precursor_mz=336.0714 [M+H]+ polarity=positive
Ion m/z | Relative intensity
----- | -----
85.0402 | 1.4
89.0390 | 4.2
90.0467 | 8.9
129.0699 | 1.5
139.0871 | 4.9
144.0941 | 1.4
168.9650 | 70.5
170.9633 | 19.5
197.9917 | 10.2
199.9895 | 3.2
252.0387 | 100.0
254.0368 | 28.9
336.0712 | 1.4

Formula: C15H18BrN3O
Rdbe: 8
Smiles: Cc1nnc(CN(Cc2cccc(Br)c2)CC2CC2)o1
Instrument: Bruker timsTOF Pro 2
Collision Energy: 20/40/60 eV combined
Ccs: 171.0
